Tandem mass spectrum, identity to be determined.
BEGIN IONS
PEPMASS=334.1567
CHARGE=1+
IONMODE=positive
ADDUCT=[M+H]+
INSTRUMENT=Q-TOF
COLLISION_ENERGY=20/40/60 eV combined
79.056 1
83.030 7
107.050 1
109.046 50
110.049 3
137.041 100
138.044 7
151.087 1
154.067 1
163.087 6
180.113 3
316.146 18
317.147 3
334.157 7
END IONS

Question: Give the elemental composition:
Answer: C17H20FN3O3
Question: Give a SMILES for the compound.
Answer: Cc1noc(C2CC(O)C(CNC(=O)c3cccc(F)c3C)C2)n1
